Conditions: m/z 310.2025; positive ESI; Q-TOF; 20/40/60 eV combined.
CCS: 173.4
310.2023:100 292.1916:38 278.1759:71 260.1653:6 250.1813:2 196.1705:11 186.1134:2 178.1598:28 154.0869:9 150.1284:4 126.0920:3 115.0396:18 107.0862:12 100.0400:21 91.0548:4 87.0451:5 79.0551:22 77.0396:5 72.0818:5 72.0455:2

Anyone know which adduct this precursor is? [M+H]+
Candidate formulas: C17H27NO4 (+3.9 ppm), C10H24FN7O3 (+8.9 ppm), C13H29FN3O2P (-9.4 ppm); 15 CHNOPSFCl formulas within 10 ppm
Neutral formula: C17H27NO4
Precursor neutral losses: H2O (water) to 292.1916, CH4O (methanol) to 278.1759
Top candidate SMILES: COC(=O)CCC(=O)N1CC(C)(C)OC2(CC3CCC2C3)C1
